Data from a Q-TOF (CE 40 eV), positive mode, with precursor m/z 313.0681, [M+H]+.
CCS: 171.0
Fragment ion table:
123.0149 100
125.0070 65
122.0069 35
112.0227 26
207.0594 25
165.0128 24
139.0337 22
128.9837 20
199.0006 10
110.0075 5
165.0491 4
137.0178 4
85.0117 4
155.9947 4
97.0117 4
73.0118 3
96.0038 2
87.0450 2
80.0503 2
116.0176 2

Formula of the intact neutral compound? C13H16N2O3S2. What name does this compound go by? ethyl 2-{[5-(3-methylthiophen-2-yl)-1,3,4-oxadiazol-2-yl]sulfanyl}butanoate. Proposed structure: CCOC(=O)C(CC)Sc1nnc(-c2sccc2C)o1.
